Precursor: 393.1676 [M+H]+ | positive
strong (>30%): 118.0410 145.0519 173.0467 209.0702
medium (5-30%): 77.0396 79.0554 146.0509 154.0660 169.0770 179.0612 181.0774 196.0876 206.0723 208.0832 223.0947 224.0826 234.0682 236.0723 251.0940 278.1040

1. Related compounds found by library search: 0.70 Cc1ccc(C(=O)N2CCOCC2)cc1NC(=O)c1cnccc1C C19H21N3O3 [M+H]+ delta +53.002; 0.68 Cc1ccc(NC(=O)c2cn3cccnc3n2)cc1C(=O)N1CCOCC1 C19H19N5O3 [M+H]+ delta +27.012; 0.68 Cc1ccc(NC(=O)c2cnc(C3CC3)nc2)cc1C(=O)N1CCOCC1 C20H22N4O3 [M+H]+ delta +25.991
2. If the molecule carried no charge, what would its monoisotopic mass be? 392.1597
3. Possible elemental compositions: C15H31F2O5PS (+1.4 ppm), C20H20N6O3 (+1.6 ppm), C10H27ClFN8O3P (-3.3 ppm), C15H29ClN6S2 (+5.0 ppm), C17H30ClN2O4P (-7.3 ppm); 128 CHNOPSFCl formulas within 10 ppm
4. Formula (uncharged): C20H20N6O3
5. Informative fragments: 77.0396 = phenyl
6. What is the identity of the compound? N-[4-methyl-3-(morpholine-4-carbonyl)phenyl]-2-(1H-1,2,4-triazol-1-yl)pyridine-4-carboxamide
7. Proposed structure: c1ncnn1-c1cc(C(=O)Nc2ccc(C)c(C(=O)N3CCOCC3)c2)ccn1
8. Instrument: Bruker timsTOF Pro 2
9. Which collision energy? 60 eV
10. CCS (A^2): 189.7
